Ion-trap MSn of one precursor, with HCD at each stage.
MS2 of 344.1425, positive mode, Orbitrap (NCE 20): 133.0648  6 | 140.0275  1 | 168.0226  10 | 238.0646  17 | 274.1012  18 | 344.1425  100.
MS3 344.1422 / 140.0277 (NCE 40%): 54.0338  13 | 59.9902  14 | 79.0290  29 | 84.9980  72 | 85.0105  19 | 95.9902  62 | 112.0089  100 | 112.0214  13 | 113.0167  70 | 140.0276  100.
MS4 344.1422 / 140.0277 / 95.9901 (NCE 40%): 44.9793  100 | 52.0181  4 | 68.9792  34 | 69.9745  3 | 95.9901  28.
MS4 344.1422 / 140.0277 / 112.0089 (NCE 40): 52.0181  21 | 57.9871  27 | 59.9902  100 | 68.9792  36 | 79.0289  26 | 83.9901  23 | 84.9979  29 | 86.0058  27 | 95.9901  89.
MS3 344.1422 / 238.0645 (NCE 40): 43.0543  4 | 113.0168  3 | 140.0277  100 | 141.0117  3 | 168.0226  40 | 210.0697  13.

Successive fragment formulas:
C18H22N3O2S+, minus C13H16O2 gives C5H6N3S+, minus CH4N2 gives C4H2NS+
C18H22N3O2S+, minus C13H16O2 gives C5H6N3S+, minus CH2N gives C4H4N2S+
C18H22N3O2S+, minus C8H10 gives C10H12N3O2S+
adduct	[M+H]+
formula	C18H21N3O2S
smiles	Cc1ccc(C(=O)CSc2ccc(NC(=O)C(C)C)nn2)c(C)c1
